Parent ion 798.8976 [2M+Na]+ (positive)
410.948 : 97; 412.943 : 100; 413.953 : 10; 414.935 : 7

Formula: C13H13BrN2O3S2
Instrument: Bruker timsTOF Pro 2
Collision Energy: stepped 20/40/60 eV
